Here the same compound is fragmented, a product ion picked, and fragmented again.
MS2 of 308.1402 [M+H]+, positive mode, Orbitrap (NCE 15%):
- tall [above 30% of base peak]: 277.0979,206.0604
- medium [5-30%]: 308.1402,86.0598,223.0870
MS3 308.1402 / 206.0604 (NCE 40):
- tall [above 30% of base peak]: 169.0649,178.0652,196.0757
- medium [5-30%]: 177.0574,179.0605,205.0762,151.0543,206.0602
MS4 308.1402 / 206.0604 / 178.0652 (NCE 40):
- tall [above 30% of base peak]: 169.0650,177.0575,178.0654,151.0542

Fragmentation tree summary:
C18H18N3O2+, minus C4H10N2O gives C14H8NO+, minus CO gives C13H8N+
Empirical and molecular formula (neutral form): C18H17N3O2
Structure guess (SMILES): C(#N)c1ccccc1-c1ccccc1C(=O)NCCC(=O)NC
